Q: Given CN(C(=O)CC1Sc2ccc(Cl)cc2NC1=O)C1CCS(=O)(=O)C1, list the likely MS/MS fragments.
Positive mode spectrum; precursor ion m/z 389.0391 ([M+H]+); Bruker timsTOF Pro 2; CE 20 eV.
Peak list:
Peak m/z: 150.0588 197.9775 239.9883 389.0387
Int.: 83 13 100 5
label: [C5H12NO2S+] [C8H5ClNOS+] [C10H7ClNO2S+] [C15H18ClN2O4S2+]
